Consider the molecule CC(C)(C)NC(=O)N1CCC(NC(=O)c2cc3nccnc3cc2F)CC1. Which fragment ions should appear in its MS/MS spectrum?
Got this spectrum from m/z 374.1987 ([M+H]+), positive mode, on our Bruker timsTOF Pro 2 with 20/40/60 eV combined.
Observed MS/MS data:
m/z,Intensity
67.054,3
82.065,2
84.081,48
147.036,9
149.052,4
175.031,76
180.046,14
192.057,27
258.105,6
275.131,100
291.112,3
301.110,91
318.137,36
374.200,6
